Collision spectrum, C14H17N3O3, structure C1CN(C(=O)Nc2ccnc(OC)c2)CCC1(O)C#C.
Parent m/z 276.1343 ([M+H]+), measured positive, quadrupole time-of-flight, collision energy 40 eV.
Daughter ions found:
s > 30 %: 151.051 [C7H7N2O2+]. m 5–30 %: 119.024 [C6H3N2O+] 136.027 [C6H4N2O2+]. w ≤ 5 %: 108.032 [C5H4N2O+].
